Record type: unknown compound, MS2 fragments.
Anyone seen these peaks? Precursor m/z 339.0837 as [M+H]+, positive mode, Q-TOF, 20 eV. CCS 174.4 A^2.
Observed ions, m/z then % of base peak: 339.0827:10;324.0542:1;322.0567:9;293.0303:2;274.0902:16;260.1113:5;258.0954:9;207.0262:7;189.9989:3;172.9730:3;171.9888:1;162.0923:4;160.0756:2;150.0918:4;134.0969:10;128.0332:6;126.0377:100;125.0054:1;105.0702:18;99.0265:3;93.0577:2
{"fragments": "134.0969 C9H12N+, 126.0377 C6H8NS+, 105.0702 C8H9+", "formula": "C15H18N2O3S2", "groups": "amide, sulfonamide, benzene ring, thiophene", "name": "2-(4-methylphenyl)-N-[2-(5-sulfamoylthiophen-2-yl)ethyl]acetamide", "smiles": "O=C(Cc1ccc(C)cc1)NCCc1ccc(S(N)(=O)=O)s1"}
